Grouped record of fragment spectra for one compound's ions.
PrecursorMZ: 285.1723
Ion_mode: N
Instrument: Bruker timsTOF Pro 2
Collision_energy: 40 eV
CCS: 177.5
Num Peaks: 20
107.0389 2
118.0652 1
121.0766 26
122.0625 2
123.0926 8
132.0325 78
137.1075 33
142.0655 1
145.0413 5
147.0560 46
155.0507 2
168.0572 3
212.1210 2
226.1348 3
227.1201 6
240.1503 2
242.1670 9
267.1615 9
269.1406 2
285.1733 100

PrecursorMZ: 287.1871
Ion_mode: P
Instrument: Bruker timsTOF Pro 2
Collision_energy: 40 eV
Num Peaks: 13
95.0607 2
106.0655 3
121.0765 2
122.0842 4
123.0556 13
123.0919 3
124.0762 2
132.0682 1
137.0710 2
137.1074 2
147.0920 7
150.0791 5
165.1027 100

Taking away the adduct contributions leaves 286.1796 from 285.1723 as [M-H]-; 286.1798 from 287.1871 as [M+H]+.
Q: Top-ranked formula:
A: C16H22N4O
Q: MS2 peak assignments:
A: from the [M-H]- precursor, 267.1615 C16H19N4-; 147.0560 C8H7N2O-; 137.1075 C8H13N2-; 132.0325 C7H4N2O-; 121.0766 C7H9N2-
Q: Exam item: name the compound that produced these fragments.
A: 3-tert-butyl-N-(3-ethylpyridin-4-yl)-1-methyl-1H-pyrazole-4-carboxamide
Q: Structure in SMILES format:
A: CCc1cnccc1NC(=O)c1cn(C)nc1C(C)(C)C
